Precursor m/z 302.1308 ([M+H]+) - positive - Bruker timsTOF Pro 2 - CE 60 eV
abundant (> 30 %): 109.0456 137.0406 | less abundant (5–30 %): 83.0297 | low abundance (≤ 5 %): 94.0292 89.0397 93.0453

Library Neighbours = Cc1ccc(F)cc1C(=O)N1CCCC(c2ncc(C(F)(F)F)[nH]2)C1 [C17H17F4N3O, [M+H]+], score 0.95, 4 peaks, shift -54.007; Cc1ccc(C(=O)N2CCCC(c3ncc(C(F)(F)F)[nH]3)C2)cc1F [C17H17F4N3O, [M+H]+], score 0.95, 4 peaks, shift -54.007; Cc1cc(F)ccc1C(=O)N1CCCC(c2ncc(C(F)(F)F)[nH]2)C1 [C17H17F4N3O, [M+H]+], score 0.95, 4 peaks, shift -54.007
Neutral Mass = 301.1227
Formula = C16H16FN3O2
Smiles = Cc1ccc(F)cc1C(=O)Nc1ccnc(C(=O)N(C)C)c1
